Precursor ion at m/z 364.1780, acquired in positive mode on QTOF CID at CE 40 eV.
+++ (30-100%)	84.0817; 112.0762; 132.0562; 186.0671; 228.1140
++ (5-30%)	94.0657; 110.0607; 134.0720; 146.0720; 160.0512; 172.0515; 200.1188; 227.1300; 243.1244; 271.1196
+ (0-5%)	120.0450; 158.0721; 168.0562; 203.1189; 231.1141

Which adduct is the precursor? [M+H]+. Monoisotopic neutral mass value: 363.1695. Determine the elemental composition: C20H21N5O2. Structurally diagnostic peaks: 84.0817 = tetrahydropyridinium (piperidine type). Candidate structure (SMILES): O=C(Nc1ccc2[nH]ncc2c1)C1CCCN(C(=O)Nc2ccccc2)C1.
